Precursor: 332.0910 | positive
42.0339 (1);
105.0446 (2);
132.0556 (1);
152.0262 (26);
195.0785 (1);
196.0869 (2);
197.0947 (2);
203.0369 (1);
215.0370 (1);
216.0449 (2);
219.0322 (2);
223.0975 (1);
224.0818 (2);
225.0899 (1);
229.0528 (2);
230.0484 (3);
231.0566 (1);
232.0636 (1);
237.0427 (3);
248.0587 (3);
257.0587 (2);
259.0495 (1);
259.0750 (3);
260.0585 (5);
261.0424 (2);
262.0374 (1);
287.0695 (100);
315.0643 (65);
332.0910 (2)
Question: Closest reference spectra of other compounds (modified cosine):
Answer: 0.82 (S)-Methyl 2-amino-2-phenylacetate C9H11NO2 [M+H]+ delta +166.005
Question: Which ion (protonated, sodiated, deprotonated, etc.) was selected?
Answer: [M+H]+
Question: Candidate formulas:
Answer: C15H14ClN5O2 (+0.4 ppm), C10H11F2N7O4 (-1.0 ppm), C10H19FNO8P (+1.5 ppm), C9H18FN3O7S (-3.7 ppm); 35 CHNOPSFCl formulas within 5 ppm
Question: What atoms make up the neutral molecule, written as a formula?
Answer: C15H14ClN5O2
Question: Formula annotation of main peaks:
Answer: 315.0643 C15H12ClN4O2+; 287.0695 C14H12ClN4O+; 259.0750 C13H12ClN4+
Question: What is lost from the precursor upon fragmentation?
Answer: H3N (ammonia) to 315.0643, CH3NO (formamide (or NH3 + CO)) to 287.0695
Question: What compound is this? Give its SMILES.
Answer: c1cccc(Cl)c1-n1nc2c(=O)n(CC(N)=O)nc(C)c2c1C
Question: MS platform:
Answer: Orbitrap ID-X
Question: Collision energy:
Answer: merged NCE 15/20/60
